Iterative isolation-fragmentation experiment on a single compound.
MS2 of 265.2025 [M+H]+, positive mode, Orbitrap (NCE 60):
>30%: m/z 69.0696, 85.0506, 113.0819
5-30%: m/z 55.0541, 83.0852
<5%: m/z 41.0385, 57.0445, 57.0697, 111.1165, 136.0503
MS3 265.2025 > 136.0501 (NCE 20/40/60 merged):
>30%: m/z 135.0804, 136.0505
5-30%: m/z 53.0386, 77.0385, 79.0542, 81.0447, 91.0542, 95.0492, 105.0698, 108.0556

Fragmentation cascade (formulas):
C14H25N4O+ -(C8H19N)-> C6H6N3O+
- Empirical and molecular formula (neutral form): C14H24N4O
- Tentative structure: CCn1cnnc1NC(=O)CC1CCCCC1(C)C
